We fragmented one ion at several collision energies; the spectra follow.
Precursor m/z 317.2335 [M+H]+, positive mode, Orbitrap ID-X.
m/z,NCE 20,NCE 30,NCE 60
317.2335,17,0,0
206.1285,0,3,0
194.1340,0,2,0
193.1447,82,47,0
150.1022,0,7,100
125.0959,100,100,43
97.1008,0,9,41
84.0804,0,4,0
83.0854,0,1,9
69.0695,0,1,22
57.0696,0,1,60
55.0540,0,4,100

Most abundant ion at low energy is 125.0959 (C8H13O+); at high energy it is 55.0540 (C4H7+).
fragments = 193.1447 C10H17N4+; 150.1022 C8H12N3+; 125.0959 C8H13O+; 97.1008 C7H13+; 69.0695 C5H9+; 57.0696 C4H9+; 55.0540 C4H7+
formula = C18H28N4O
smiles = Cc1cc(C)nc(N2CCN(C(=O)C3C(C)(C)C3(C)C)CC2)n1
